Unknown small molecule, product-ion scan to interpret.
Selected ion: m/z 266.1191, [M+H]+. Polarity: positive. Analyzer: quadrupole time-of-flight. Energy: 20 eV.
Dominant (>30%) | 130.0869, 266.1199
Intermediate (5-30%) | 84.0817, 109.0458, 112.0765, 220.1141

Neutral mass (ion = [M+H]+): 266.1191 - 1.0073 = 265.1118 Da.
How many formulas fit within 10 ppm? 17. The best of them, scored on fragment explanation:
C14H16FNO3 +1.5 ppm, 69%
C11H17F2NO4 -2.8 ppm, 55%
C8H17FN5O2P +5.4 ppm, 66%
C17H15NO2 +5.8 ppm, 55%
C14H19NO2S -6.9 ppm, 55%
Top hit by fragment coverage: C14H16FNO3 [+1.5 ppm, RDBE 7]
Observed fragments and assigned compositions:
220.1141 C13H15FNO+, loss of formic acid (or H2O + CO) (CH2O2)
130.0869 C6H12NO2+, loss of C8H5FO
112.0765 C6H10NO+, loss of C8H7FO2
109.0458 C7H6F+, loss of C7H11NO3; fluorobenzyl
84.0817 C5H10N+, loss of C9H7FO3
Our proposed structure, CC1(C(=O)O)CCN(C(=O)Cc2cccc(F)c2)C1, matches the formula C14H16FNO3.
